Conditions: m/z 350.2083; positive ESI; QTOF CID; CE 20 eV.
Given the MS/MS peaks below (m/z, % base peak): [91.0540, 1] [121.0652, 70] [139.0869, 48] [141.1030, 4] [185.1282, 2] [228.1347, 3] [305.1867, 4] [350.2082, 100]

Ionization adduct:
[M+H]+
Neutral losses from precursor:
CH3NO (formamide (or NH3 + CO)) to 305.1867
Which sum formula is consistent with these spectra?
C18H27N3O4
Enter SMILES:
COc1cccc(COC(C)C(=O)NC2CCN(CC(N)=O)CC2)c1
